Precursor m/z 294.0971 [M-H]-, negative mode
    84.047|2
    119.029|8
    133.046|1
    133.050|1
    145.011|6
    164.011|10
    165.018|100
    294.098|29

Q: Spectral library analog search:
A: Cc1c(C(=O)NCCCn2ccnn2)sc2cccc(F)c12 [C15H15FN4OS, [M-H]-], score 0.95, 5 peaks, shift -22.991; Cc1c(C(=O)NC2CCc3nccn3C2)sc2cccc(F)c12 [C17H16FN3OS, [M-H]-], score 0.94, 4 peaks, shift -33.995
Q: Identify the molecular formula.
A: C15H18FNO2S
Q: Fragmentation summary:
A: 165.018 C9H6FS-, 164.011 C9H5FS-, 145.011 C9H5S-
Q: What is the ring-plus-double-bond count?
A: 7
Q: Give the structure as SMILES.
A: Cc1c(C(=O)NC(C)(C)CCO)sc2cccc(F)c12
Q: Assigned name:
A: 4-fluoro-N-(4-hydroxy-2-methylbutan-2-yl)-3-methyl-1-benzothiophene-2-carboxamide
Q: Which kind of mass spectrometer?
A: Bruker timsTOF Pro 2
Q: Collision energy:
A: stepped 20/40/60 eV
Q: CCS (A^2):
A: 167.8
